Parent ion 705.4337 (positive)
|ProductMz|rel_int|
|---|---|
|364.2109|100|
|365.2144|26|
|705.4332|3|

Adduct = [2M+Na]+
Neutral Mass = 341.2216
Formula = C19H27N5O
Instrument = Bruker timsTOF Pro 2
Collision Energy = 20 eV
Ccs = 257.4
